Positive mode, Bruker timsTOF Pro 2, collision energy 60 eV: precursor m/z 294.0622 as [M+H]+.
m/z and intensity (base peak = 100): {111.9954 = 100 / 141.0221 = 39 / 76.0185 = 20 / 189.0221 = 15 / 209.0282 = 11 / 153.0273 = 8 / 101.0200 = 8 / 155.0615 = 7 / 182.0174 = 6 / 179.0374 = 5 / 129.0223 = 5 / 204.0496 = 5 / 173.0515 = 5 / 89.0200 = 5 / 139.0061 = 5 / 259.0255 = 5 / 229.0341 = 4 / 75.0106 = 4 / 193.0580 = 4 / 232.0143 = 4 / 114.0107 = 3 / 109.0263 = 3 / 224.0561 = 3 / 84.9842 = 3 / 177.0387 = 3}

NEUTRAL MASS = 293.0543
PRECURSOR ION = C11H12ClF3N3O+
FRAGMENTS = 259.0255 C11H7ClF3N2+; 209.0282 C10H7ClFN2+; 179.0374 C9H8ClN2+; 139.0061 C6H4ClN2+; 111.9954 C5H3ClN+; 101.0200 C5H3F2+; 89.0200 C4H3F2+; 76.0185 C5H2N+
FORMULA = C11H11ClF3N3O
RDBE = 6
GROUPS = amide, aniline nitrogen, pyridine, pyrrolidine, trifluoromethyl, aryl chloride
SMILES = NC(=O)C1CN(c2ncccc2Cl)CC1C(F)(F)F
